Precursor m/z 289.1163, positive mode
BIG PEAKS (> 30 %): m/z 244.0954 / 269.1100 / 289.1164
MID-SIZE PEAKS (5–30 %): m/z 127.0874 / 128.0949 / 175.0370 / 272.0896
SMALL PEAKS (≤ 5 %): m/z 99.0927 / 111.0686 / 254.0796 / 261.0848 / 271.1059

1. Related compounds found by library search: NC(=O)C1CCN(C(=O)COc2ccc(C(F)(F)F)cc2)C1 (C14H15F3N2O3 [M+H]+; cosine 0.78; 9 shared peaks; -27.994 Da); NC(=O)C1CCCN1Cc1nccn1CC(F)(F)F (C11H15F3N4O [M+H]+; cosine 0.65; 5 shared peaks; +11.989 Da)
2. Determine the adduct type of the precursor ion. [M+H]+
3. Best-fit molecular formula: C13H15F3N2O2
4. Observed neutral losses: FH (hydrogen fluoride) to 269.1100; CH3NO (formamide (or NH3 + CO)) to 244.0954
5. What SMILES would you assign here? NC1CCN(C(=O)COc2ccc(C(F)(F)F)cc2)C1
6. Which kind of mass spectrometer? Bruker timsTOF Pro 2
7. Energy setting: 20 eV
8. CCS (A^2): 167.6
